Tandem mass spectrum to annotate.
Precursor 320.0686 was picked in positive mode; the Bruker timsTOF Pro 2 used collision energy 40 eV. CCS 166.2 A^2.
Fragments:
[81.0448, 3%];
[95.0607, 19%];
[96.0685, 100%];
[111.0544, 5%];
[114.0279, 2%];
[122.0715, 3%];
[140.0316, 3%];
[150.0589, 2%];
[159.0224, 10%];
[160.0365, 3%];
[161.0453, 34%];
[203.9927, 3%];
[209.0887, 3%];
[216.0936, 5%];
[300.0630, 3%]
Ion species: [M+H]+
Predicted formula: C12H12F3N3O2S
Tentative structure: O=S(=O)(Nc1cccc(C(F)(F)F)c1)c1c(C)n[nH]c1C
